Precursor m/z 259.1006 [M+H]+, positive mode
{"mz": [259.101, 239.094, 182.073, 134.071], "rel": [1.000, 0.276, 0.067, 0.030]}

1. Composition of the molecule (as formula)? C10H12F2N4O2
2. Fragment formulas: 239.094 C10H12FN4O2+; 182.073 C8H9FN3O+
3. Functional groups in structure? nitrile; pyrimidine
4. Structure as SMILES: Cn1c(NCC(C)(F)F)c(C#N)c(=O)n(C)c1=O
5. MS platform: Orbitrap ID-X
6. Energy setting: NCE 20
